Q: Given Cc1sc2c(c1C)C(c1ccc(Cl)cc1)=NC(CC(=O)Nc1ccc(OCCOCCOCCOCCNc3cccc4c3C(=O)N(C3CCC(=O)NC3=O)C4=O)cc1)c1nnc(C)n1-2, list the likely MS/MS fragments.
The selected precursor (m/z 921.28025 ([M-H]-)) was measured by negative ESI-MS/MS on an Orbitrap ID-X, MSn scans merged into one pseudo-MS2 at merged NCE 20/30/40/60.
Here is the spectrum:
135.02727 100
134.02463 72
78.03477 29
355.07748 27
106.02976 22
565.19262 19
300.02405 15
135.99587 11
243.06981 6
175.03304 5
41.99831 5
353.06262 5
